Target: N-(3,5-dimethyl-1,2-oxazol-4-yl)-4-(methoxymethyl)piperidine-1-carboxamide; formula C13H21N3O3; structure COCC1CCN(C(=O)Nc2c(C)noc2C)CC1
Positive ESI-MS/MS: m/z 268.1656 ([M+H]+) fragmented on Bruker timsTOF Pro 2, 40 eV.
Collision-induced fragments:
77.0399[15]
79.0552[64]
81.0711[100]
82.0667[15]
88.0397[8]
95.0496[6]
96.0816[56]
98.0975[93]
106.0660[15]
113.0964[6]
124.0764[22]
156.1024[37]
